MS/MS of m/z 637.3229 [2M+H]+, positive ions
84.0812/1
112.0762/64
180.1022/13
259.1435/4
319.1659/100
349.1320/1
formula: C17H22N2O4
rdbe: 8
smiles: COC(=O)C(C)c1ccc(NC(=O)C2CCCCC(=O)N2)cc1
name: methyl 2-[4-(7-oxoazepane-2-amido)phenyl]propanoate
instrument: Bruker timsTOF Pro 2
collision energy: 40 eV
ccs: 247.3
